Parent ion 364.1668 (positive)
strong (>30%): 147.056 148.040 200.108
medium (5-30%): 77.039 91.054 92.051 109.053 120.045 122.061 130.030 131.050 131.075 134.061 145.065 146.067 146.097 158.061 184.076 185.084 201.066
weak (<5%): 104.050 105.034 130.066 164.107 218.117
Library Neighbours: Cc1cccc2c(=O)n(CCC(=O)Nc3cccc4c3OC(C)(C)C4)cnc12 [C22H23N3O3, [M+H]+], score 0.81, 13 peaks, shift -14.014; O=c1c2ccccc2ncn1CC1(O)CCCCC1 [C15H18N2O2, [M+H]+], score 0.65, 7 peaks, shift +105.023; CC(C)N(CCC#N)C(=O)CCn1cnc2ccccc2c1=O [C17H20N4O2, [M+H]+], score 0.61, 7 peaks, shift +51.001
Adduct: [M+H]+
Candidate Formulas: C21H21N3O3 (+3.4 ppm), C14H29F3NO2PS (-3.7 ppm), C17H27ClFNO4 (-4.8 ppm), C18H25N3O3S (-5.9 ppm), C18H22F5NO (-7.2 ppm); 66 CHNOPSFCl formulas within 10 ppm
Formula: C21H21N3O3
Smiles: CC1(C)Cc2cccc(NC(=O)CCn3cnc4ccccc4c3=O)c2O1
Instrument: Bruker timsTOF Pro 2
Collision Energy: 60 eV
Ccs: 194.3
